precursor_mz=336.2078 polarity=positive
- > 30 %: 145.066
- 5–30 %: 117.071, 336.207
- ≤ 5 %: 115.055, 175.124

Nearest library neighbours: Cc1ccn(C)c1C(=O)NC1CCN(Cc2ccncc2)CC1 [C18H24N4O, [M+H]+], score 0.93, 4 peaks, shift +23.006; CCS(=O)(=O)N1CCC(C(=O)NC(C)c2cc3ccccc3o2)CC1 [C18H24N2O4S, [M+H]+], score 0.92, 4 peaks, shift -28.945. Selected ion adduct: [M+H]+. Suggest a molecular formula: C21H25N3O. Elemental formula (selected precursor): C21H26N3O+. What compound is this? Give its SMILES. C1CC(CNC(=O)c2ccc3c(c2)CCC3)CCN1c1ccncc1. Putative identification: N-{[1-(pyridin-4-yl)piperidin-4-yl]methyl}-2,3-dihydro-1H-indene-5-carboxamide. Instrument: Bruker timsTOF Pro 2. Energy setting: 40 eV. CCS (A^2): 193.4.
